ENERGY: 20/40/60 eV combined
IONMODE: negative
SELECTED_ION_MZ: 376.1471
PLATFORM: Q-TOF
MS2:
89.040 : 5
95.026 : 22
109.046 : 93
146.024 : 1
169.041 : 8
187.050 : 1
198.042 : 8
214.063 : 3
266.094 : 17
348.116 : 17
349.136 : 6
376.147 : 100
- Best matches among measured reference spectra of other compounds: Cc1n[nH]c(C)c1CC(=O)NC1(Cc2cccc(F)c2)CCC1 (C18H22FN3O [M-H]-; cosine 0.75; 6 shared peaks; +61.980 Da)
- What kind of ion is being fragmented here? [M-H]-
- Identify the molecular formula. C22H20FN3O2
- Annotate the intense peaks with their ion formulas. 266.094 C15H12N3O2-, 109.046 C7H6F-, 95.026 C4H3N2O-
- Can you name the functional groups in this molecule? amide, benzene ring, aryl fluoride
- Assigned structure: O=C(NC1(Cc2cccc(F)c2)CCC1)c1cccc(Oc2cnccn2)c1
